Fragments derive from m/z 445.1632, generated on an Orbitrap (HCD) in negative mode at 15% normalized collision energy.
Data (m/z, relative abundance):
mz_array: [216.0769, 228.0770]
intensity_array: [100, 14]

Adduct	[M-H]-
Neutral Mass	446.1703
Formula	C23H22N6O4
Fragments	228.0770 C12H10N3O2-, 216.0769 C11H10N3O2-
Smiles	Nc1c(Cc2c(N)n(Cc3ccccc3)c(=O)[nH]c2=O)c(=O)[nH]c(=O)n1Cc1ccccc1
